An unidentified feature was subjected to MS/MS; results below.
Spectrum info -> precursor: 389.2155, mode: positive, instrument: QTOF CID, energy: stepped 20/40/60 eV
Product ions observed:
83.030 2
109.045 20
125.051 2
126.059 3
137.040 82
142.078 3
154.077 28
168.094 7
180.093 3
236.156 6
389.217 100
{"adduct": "[M+H]+", "precursor_ion": "C21H27F2N4O+", "formula": "C21H26F2N4O", "groups": "amide, aniline nitrogen, benzene ring, piperidine, pyrimidine, aryl fluoride", "smiles": "CCc1ncnc(N2CCC(C(C)NC(=O)c3ccc(F)c(C)c3)CC2)c1F", "name": "N-[(1R)-1-[1-(6-ethyl-5-fluoropyrimidin-4-yl)piperidin-4-yl]ethyl]-4-fluoro-3-methylbenzamide"}
